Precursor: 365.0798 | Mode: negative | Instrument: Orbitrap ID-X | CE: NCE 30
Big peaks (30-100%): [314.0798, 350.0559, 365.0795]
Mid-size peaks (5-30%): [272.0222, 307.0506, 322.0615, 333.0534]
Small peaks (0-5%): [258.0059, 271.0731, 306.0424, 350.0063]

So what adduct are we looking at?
[M-H]-
Formula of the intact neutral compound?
C19H15ClN4O2
SMILES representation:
COc1c(Cl)cc2c([nH]c3cnccc32)c1NC(=O)c1cccnc1C
